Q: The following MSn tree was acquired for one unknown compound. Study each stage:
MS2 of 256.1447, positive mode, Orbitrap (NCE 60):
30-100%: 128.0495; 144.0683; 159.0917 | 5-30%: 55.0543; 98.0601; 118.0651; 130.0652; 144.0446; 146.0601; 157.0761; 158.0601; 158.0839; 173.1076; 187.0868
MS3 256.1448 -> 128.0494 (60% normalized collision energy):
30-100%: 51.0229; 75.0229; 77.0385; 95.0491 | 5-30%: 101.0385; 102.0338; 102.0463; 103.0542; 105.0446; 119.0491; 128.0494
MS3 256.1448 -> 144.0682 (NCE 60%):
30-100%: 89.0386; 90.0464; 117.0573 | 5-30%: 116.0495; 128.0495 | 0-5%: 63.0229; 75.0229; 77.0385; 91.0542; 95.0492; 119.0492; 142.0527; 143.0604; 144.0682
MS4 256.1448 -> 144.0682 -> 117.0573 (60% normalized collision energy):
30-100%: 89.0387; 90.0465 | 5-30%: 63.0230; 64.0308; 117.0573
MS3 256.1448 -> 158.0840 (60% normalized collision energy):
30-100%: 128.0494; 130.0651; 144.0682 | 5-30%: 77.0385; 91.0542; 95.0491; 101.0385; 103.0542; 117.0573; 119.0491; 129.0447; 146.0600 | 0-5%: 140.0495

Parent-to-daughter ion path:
C15H18N3O+ -(C6H12N2O)-> C9H6N+
C15H18N3O+ -(C6H10NO)-> C9H8N2+ -(CHN)-> C8H7N+
C15H18N3O+ -(C5H8NO)-> C10H10N2+
Question: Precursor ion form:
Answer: [M+H]+
Question: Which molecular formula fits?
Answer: C15H17N3O
Question: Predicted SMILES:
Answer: CNc1cc(C(=O)N2CCCC2)c2ccccc2n1
